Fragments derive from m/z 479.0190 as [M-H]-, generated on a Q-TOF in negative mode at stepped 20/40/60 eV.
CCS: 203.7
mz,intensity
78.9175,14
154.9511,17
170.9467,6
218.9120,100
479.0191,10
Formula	C19H18BrFN4O3S
Smiles	O=C(CCCS(=O)(=O)c1ccc(Br)cc1)Nc1ncn(Cc2cccc(F)c2)n1
Name	4-(4-bromobenzenesulfonyl)-N-{1-[(3-fluorophenyl)methyl]-1H-1,2,4-triazol-3-yl}butanamide
